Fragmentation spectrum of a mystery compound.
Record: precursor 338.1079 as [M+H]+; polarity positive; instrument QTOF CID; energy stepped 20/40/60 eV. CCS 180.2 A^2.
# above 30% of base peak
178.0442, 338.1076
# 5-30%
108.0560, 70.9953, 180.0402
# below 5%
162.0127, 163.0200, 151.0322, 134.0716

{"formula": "C17H15N5OS", "smiles": "n1(C)cc(-c2nc(Cn3cnc4ccc(C)cc4c3=O)cs2)cn1", "name": "6-methyl-3-{[2-(1-methyl-1H-pyrazol-4-yl)-1,3-thiazol-4-yl]methyl}-3,4-dihydroquinazolin-4-one"}
